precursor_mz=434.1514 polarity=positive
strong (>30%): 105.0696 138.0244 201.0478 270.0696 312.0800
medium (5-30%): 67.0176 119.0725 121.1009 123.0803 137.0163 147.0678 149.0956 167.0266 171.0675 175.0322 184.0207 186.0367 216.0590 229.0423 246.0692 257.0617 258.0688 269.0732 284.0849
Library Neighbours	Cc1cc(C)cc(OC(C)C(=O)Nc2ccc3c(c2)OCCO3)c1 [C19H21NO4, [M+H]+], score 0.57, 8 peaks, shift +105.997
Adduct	[M+H]+
Candidate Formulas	C18H25ClF5NO3 (-0.4 ppm), C18H28ClN3O5S (+0.7 ppm), C17H30Cl2FNO6 (+1.6 ppm), C24H23N3O3S (-4.4 ppm), C15H19F4N9S (+4.8 ppm); 101 CHNOPSFCl formulas within 5 ppm
Formula	C24H23N3O3S
Groups	amide; benzene ring; thiazole; pyrimidine
Smiles	Cc1ccc(C)c(OC(C)C(=O)Nc2ccc(-c3csc4nc(C)cc(=O)n34)cc2)c1
Instrument	Orbitrap ID-X
Collision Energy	NCE 60
